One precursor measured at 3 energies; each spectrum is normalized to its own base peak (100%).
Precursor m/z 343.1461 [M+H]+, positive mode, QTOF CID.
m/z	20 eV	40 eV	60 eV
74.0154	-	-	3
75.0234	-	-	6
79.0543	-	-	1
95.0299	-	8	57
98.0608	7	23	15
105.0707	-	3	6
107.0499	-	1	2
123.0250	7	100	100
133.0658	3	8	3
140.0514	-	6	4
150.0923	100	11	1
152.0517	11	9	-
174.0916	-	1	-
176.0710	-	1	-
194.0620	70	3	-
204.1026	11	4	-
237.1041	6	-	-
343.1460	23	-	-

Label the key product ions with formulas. 194.0620 C10H9FNO2+, 152.0517 C8H7FNO+, 123.0250 C7H4FO+, 98.0608 C5H8NO+, 95.0299 C6H4F+. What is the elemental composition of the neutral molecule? C19H19FN2O3. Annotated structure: O=C(NCCC(=O)N1CCOc2ccccc2C1)c1cccc(F)c1. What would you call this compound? 3-fluoro-N-[3-oxo-3-(2,3,4,5-tetrahydro-1,4-benzoxazepin-4-yl)propyl]benzamide.
